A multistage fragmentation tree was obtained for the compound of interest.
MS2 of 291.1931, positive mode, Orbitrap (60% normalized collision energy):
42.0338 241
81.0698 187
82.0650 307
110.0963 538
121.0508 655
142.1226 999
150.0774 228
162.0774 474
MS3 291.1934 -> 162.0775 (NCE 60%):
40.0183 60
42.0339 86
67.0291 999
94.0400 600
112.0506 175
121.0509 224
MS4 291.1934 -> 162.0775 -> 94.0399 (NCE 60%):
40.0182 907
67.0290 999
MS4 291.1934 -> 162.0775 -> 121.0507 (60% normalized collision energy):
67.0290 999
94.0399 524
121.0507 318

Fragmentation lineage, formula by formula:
C14H23N6O+ -(C7H15NO)-> C7H8N5+ -(C2H3N)-> C5H5N4+
Ion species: [M+H]+
Assigned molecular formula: C14H22N6O
2D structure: COCC1(CNc2nccn3c(C)nnc23)CCNCC1
